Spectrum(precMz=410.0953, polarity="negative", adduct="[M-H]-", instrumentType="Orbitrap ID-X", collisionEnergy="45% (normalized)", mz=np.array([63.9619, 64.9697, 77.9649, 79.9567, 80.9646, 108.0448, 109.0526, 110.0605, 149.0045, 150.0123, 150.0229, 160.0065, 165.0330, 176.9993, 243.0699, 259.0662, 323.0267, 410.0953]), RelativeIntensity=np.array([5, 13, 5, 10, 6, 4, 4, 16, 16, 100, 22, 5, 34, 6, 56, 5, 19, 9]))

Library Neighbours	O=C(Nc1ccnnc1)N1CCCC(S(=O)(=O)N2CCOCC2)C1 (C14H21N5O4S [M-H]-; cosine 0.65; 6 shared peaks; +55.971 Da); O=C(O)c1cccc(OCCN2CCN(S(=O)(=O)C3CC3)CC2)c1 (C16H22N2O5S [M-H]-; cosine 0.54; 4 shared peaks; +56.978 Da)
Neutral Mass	411.1035
Candidate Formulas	C19H17F4N3OS (-0.7 ppm), C16H21N5O4S2 (-2.2 ppm), C15H29Cl2F2NOS2 (-2.4 ppm), C24H17N3O2S (-3.8 ppm); 102 CHNOPSFCl formulas within 5 ppm
Formula	C16H21N5O4S2
Fragments	323.0267 C12H11N4O3S2-, 150.0229 C4H8NO3S-, 110.0605 C6H8NO-, 79.9567 O3S-, 64.9697 HO2S-
Neutral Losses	C4H9NO (morpholine) to 323.0267
Groups	amide; sulfonamide; benzene ring; piperidine; morpholine
Smiles	O=C(Nc1cccc2nsnc12)C1CCN(S(=O)(=O)N2CCOCC2)CC1
Name	N-(2,1,3-BENZOTHIADIAZOL-4-YL)-1-(MORPHOLINE-4-SULFONYL)PIPERIDINE-4-CARBOXAMIDE
